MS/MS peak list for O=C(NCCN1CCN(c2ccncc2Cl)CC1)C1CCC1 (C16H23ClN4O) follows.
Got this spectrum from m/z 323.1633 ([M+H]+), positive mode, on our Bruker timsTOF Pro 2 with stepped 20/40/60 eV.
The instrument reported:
(98.0606,66) (126.0917,100) (167.0364,2) (198.0795,9) (323.1628,64)
